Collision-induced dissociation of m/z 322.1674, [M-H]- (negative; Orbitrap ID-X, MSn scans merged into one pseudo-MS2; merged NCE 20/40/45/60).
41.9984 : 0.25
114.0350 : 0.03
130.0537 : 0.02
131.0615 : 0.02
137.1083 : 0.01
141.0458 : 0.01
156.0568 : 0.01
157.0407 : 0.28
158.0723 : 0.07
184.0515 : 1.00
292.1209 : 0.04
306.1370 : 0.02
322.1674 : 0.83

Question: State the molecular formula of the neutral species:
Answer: C18H21N5O
Question: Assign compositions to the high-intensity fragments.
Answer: 292.1209 C16H14N5O-; 184.0515 C10H6N3O-; 158.0723 C9H8N3-; 41.9984 CNO-
Question: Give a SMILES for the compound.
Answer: Cn1cc(C(=O)Nc2cccc(-c3cn[nH]c3)c2)c(C(C)(C)C)n1
